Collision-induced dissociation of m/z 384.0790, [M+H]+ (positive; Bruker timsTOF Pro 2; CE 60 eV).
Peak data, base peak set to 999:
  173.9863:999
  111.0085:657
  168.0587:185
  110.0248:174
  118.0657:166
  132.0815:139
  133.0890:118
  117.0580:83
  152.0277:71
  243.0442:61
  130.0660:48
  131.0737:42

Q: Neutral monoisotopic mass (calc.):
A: 383.0707
Q: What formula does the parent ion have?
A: C16H19ClN3O4S+
Q: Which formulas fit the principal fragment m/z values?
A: 173.9863 C5H4NO4S+, 133.0890 C9H11N+, 132.0815 C9H10N+, 118.0657 C8H8N+, 110.0248 C5H4NO2+
Q: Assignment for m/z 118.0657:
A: C8H8N+
Q: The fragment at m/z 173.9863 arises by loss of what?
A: C11H15ClN2
Q: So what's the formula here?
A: C16H18ClN3O4S
Q: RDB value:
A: 9
Q: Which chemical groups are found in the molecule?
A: amide, aniline nitrogen, sulfonamide, benzene ring, piperazine, furan, aryl chloride
Q: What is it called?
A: 5-[4-(5-chloro-2-methylphenyl)piperazine-1-carbonyl]furan-2-sulfonamide
Q: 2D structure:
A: Cc1ccc(Cl)cc1N1CCN(C(=O)c2ccc(S(N)(=O)=O)o2)CC1
